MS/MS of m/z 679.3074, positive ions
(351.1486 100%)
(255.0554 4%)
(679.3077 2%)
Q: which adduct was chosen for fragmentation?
[2M+Na]+
Neutral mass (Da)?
328.1587
What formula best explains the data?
C19H21FN2O2
Give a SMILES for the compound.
CC1(C)CN(C(=O)Cc2coc(-c3ccc(F)cc3)n2)C1C1CC1
Instrument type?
Bruker timsTOF Pro 2
Collision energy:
stepped 20/40/60 eV
CCS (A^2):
254.0
